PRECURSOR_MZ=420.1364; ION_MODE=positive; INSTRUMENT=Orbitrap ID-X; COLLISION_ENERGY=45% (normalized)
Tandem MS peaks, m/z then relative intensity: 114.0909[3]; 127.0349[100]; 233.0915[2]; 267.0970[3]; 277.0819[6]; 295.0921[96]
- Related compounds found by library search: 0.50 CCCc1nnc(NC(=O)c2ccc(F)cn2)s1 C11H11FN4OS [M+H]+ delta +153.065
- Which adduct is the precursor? [M+H]+
- What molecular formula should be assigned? C20H19F2N3O5
- Major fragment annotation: 277.0819 C13H13N2O5+
- What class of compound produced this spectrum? Pyridinecarboxylic acids and derivatives
- Functional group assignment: amide; lactam; benzene ring; pyridine; aryl fluoride
- Top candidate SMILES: CC1CCOC2Cn3cc(C(=O)NCc4ccc(F)cc4F)c(=O)c(O)c3C(=O)N12
- Can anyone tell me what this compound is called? Dolutegravir
